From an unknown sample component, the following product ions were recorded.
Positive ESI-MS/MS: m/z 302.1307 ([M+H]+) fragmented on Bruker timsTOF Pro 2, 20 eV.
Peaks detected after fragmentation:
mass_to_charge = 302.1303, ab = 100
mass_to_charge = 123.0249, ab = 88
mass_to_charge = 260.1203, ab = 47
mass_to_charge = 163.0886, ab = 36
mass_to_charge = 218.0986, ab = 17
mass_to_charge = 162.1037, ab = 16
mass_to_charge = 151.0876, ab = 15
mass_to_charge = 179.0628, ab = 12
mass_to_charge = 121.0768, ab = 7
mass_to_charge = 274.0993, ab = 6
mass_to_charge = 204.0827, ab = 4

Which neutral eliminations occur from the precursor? C2H4 (ethylene) to 274.0993. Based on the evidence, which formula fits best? C16H16FN3O2. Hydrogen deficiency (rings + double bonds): 10. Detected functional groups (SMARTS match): amide, benzene ring, pyrrolidine, aryl fluoride. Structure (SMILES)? Cc1nnc(C23CCC2CCN3C(=O)c2ccccc2F)o1.
